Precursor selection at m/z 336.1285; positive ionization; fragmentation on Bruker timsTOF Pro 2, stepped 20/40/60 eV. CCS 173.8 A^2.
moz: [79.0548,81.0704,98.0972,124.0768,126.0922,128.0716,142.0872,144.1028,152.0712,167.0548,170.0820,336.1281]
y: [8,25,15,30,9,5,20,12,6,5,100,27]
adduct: [M+H]+
neutral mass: 335.1205
precursor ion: C12H17F3N5O3+
fragments: 170.0820 C8H12NO3+, 142.0872 C7H12NO2+, 81.0704 C6H9+
formula: C12H16F3N5O3
rdbe: 6
smiles: CC1CN(C(=O)NCc2nc(C(F)(F)F)n[nH]2)CCC1C(=O)O
name: 3-methyl-1-({[3-(trifluoromethyl)-1H-1,2,4-triazol-5-yl]methyl}carbamoyl)piperidine-4-carboxylic acid
